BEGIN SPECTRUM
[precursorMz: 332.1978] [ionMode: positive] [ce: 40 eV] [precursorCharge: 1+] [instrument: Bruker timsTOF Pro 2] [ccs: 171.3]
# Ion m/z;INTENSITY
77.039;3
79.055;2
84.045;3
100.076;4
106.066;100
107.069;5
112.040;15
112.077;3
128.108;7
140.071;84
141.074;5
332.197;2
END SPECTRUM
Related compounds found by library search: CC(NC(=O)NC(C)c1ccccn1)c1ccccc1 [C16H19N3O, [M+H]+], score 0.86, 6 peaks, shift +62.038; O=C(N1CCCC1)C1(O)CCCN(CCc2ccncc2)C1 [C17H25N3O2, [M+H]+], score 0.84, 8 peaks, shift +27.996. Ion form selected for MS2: [M+H]+. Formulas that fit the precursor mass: C17H30ClNO3 (-2.7 ppm), C18H25N3O3 (+2.8 ppm), C13H26ClN7O (+5.4 ppm), C11H22FN9O2 (+7.5 ppm), C13H23F2N7O (-8.1 ppm); 23 CHNOPSFCl formulas within 10 ppm. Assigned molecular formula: C18H25N3O3. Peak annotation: 140.071 C7H10NO2+; 112.040 C5H6NO2+; 106.066 C7H8N+. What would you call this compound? N-[3-(morpholin-4-yl)propyl]-5-oxo-1-phenylpyrrolidine-3-carboxamide. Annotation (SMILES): O=C(NCCCN1CCOCC1)C1CC(=O)N(c2ccccc2)C1.
